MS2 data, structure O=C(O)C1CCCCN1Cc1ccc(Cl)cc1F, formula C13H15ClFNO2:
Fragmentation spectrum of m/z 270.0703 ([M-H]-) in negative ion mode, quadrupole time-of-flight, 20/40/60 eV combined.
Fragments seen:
abundant (>30%):
222.069 [C12H13ClNO-]; 270.070 [C13H14ClFNO2-]
less abundant (5-30%):
140.003; 250.064 [C13H13ClNO2-]
low abundance (<5%):
108.985 [C6H2Cl-]; 128.991 [C6H3ClF-]; 141.011; 166.991
